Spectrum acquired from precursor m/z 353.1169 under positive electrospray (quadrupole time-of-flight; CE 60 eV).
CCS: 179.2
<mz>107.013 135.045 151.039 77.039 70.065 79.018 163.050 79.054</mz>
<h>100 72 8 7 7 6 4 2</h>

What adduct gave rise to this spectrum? [M+H]+
Anyone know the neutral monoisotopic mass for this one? 352.1093
Looking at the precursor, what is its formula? C16H21N2O5S+
Q: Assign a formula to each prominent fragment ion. 135.045 C8H7O2+; 107.013 C6H3O2+; 77.039 C6H5+
What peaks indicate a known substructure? 77.039 = phenyl, 70.065 = pyrrolinium (proline/pyrrolidine immonium)
Neutral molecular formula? C16H20N2O5S
Unsaturation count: 8
Substructures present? amide, sulfonamide, benzene ring, pyrrolidine
SMILES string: C=CCNC(=O)C1CCCN1S(=O)(=O)c1ccc2c(c1)OCCO2
